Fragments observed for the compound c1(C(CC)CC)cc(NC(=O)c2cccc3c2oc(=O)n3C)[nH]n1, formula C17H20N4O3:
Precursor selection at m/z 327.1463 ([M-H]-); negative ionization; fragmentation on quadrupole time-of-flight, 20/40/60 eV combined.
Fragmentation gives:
<pre>
pic 134.036 intensité 43.0
pic 149.059 intensité 8.0
pic 178.098 intensité 100.0 = C9H12N3O-
pic 186.067 intensité 2.2
pic 283.157 intensité 2.9 = C16H19N4O-
pic 327.146 intensité 55.0 = C17H19N4O3-
</pre>
Ion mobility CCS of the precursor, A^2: 198.5
